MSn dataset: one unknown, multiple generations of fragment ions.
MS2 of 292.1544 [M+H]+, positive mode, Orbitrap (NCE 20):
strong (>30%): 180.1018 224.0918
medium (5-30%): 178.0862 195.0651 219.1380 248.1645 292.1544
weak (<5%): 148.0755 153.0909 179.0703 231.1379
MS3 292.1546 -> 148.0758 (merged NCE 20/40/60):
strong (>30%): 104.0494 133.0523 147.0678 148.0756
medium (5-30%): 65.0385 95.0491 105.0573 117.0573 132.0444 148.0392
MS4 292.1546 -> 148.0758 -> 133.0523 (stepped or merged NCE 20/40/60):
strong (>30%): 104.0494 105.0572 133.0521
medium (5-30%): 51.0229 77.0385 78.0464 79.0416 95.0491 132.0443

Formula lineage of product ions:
C16H22NO4+ -(C7H12O3)-> C9H10NO+ -(CH3)-> C8H7NO+
{"formula": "C16H21NO4", "smiles": "COc1cc(OC)cc(C(C(=O)O)N2CC=C(C)CC2)c1"}
